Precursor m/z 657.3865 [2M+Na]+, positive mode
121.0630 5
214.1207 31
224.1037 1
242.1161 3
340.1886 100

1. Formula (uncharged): C19H27NO3
2. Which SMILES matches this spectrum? O=C(N1CCCC(CO)(c2ccccc2)C1)C1(O)CCCCC1
3. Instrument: Bruker timsTOF Pro 2
4. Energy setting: 60 eV
5. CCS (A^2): 252.2
